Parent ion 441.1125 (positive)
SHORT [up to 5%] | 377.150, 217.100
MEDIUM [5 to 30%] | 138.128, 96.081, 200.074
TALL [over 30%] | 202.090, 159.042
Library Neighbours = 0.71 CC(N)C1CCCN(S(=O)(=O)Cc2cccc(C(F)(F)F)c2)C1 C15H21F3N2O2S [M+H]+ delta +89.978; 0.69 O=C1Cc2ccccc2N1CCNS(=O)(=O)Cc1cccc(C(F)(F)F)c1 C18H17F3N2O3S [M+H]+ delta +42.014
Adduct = [M+H]+
Formula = C17H23F3N2O4S2
Fragments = 202.090 C9H16NO2S+; 159.042 C8H6F3+; 96.081 C6H10N+
Smiles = O=S(=O)(Cc1ccc(C(F)(F)F)cc1)NCC1CCN(S(=O)(=O)C2CC2)CC1
Instrument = Orbitrap ID-X
Collision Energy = 30% (normalized)
